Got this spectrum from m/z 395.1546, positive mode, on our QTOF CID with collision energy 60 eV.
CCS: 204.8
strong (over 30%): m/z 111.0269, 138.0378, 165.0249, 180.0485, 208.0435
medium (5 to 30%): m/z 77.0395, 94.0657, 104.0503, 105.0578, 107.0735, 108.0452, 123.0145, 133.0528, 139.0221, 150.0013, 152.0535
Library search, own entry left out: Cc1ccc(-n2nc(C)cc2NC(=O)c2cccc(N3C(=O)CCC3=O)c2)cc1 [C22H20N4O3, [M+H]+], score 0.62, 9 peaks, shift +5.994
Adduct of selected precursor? [M+H]+
Which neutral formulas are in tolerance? C16H25F2N2O5P (+1.0 ppm), C21H22N4O2S (+2.5 ppm), C18H26N4O2S2 (-6.1 ppm), C25H24ClFO (-6.7 ppm); 143 CHNOPSFCl formulas within 10 ppm
Candidate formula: C21H22N4O2S
What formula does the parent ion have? C21H23N4O2S+
Major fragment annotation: 208.0435 C10H10NO2S+, 180.0485 C9H10NOS+, 138.0378 C7H8NS+
Putative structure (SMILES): CSc1cc(C(=O)Nc2cc(-c3ccccc3C)nn2C)ccc1NC(C)=O
